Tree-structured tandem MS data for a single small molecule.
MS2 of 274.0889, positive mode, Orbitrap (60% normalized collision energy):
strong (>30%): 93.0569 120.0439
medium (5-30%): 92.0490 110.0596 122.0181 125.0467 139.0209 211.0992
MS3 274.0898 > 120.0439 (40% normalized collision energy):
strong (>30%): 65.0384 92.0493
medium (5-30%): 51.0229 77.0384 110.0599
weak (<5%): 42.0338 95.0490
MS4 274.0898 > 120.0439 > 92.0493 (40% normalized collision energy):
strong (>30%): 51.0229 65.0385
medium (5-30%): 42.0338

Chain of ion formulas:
C15H16NO2S+ -(C8H10OS)-> C7H6NO+ -(CO)-> C6H6N+
- Adduct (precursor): [M+H]+
- Write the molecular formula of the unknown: C15H15NO2S
- SMILES: Cc1ccc(C(=O)Cc2ccc([S+](C)[O-])cc2)cn1
